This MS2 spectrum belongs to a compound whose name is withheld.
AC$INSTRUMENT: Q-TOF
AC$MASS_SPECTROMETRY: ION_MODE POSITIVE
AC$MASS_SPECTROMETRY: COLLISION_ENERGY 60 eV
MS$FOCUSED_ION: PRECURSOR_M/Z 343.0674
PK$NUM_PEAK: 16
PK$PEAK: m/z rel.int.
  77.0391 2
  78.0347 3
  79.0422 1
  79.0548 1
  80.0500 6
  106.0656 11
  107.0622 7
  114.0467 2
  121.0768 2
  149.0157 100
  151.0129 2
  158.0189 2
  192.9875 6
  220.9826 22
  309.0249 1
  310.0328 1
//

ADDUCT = [M+H]+
FORMULA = C18H15ClN2OS
SMILES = CC(NC(=O)c1ccc(-c2ccc(Cl)cc2)s1)c1cccnc1
